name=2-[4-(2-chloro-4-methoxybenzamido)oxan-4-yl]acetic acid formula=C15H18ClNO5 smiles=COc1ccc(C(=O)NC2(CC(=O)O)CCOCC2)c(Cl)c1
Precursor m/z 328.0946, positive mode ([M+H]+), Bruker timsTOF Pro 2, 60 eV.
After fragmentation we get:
# ProductMz;I(rel);label
77.039;47;C6H5+
78.047;4;C6H6+
97.993;8;C5H3Cl+
108.058;3;
111.000;34;C6H4Cl+
113.016;7;C6H6Cl+
125.987;80;C6H3ClO+
128.003;2;C6H5ClO+
139.006;4;
141.011;10;C7H6ClO+
153.981;2;C7H3ClO2+
169.006;100;C8H6ClO2+
CCS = 170.2
